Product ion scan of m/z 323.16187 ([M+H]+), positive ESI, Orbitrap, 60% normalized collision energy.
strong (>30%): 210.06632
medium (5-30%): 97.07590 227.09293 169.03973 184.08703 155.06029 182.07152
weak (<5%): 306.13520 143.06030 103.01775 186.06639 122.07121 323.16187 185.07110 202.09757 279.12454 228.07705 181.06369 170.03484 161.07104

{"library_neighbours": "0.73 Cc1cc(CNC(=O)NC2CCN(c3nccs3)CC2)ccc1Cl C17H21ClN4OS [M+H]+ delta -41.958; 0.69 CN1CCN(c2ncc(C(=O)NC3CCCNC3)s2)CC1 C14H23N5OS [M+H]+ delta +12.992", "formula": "C17H18N6O", "fragments": "227.09293 C12H11N4O+, 210.06632 C12H8N3O+, 184.08703 C11H10N3+, 182.07152 C11H8N3+, 97.07590 C5H9N2+", "rdbe": "12", "smiles": "Cc1cc(Nc2ccc(C(N)=O)cc2)nc(-n2nc(C)cc2C)n1"}
